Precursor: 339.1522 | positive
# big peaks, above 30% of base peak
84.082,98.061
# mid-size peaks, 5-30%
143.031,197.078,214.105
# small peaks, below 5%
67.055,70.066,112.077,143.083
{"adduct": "[M+H]+", "neutral_mass": "338.1442", "formula": "C17H20F2N2O3", "precursor_ion": "C17H21F2N2O3+", "fragments": "214.105 C11H14F2NO+; 98.061 C5H8NO+; 84.082 C5H10N+", "smiles": "O=C1CCCC(C(=O)NC2CCCC2Oc2cc(F)cc(F)c2)N1", "instrument": "Bruker timsTOF Pro 2", "collision_energy": "40 eV", "ccs": "176.3"}
